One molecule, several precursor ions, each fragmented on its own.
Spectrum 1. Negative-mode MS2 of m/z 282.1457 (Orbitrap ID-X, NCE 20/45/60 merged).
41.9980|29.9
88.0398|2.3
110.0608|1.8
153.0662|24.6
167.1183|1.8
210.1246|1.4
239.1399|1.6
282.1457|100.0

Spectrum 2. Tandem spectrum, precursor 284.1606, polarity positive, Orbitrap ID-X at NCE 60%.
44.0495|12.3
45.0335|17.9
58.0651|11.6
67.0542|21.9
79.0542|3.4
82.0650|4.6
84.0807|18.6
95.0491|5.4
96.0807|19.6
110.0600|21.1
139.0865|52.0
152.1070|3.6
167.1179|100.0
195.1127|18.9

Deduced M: 283.1530 from 282.1457 as [M-H]-, 283.1533 from 284.1606 as [M+H]+.
Question: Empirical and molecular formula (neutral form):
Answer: C13H21N3O4
Question: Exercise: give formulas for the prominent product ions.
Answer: from the [M+H]+ precursor, 167.1179 C9H15N2O+; 139.0865 C7H11N2O+; 110.0600 C6H8NO+; 96.0807 C6H10N+; 67.0542 C5H7+
Question: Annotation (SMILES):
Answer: COCC(=O)NCCCN1C(=O)NC2(CCCC2)C1=O
